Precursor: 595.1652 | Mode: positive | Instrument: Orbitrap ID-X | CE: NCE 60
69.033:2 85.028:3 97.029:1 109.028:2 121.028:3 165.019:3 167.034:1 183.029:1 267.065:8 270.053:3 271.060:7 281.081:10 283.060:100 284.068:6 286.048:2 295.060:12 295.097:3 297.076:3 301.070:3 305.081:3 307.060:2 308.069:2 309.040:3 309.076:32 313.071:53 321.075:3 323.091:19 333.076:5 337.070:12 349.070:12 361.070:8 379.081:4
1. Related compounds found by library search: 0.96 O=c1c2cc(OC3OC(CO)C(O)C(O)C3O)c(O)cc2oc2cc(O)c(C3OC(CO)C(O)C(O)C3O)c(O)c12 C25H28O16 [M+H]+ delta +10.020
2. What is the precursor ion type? [M+H]+
3. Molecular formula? C27H30O15
4. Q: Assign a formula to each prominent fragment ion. 349.070 C20H13O6+; 337.070 C19H13O6+; 313.071 C17H13O6+; 309.076 C18H13O5+; 295.060 C17H11O5+; 283.060 C16H11O5+; 281.081 C17H13O4+; 267.065 C16H11O4+
5. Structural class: Phenylpropanoids and polyketides / Flavonoids
6. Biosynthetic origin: Shikimates and Phenylpropanoids; Flavonoids; Flavones
7. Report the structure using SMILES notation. O=c1cc(-c2ccc(O)cc2)oc2cc(OC3OC(CO)C(O)C(O)C3O)c(C3OC(CO)C(O)C(O)C3O)c(O)c12
8. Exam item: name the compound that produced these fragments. Saponarin
9. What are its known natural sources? Plagiomnium cuspidatum, Hordeum vulgare, Bryonia dioica, Bryonia alba
